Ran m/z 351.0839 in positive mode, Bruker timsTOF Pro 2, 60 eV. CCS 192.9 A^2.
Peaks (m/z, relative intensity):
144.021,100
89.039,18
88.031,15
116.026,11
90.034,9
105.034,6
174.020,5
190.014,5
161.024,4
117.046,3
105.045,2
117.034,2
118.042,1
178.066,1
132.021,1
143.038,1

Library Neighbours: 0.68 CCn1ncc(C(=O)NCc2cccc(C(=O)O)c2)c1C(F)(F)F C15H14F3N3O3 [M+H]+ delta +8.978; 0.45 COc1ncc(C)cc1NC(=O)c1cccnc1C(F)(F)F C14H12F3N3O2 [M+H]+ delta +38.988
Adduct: [M+H]+
Neutral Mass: 350.0764
Formula: C16H10N6O4
Fragments: 190.014 C9H4NO4+; 174.020 C9H4NO3+; 105.034 C7H5O+; 90.034 C6H4N+; 89.039 C7H5+; 88.031 C7H4+
Groups: amide; nitro; benzene ring; furan
Smiles: O=C(Nc1cccc(-c2nnn[nH]2)c1)c1cc2cc([N+](=O)[O-])ccc2o1
